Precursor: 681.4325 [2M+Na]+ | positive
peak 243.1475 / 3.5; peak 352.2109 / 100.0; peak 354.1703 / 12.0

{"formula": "C18H27N5O", "fragments": "352.2109 C18H27N5NaO+, 243.1475 C13H20N2NaO+", "rdbe": "8", "smiles": "CCc1nc(CN(C)CC2OCCN(C)C2c2ccccc2)n[nH]1", "instrument": "Bruker timsTOF Pro 2", "collision_energy": "stepped 20/40/60 eV"}
